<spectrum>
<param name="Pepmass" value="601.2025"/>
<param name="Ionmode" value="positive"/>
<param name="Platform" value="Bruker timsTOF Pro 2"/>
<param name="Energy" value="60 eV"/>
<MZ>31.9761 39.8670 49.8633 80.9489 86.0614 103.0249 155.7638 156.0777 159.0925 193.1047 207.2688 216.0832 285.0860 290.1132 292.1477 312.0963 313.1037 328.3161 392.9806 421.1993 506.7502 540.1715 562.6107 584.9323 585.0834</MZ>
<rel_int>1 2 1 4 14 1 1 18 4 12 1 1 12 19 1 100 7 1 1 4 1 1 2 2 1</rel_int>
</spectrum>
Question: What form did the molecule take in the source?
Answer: [2M+Na]+
Question: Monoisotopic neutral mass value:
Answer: 289.1063
Question: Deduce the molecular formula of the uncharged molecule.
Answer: C14H15N3O4
Question: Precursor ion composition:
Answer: C28H30N6NaO8+
Question: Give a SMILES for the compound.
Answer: O1CCN(C(=O)Cc2cccc(O)c2)C(c2ncon2)C1
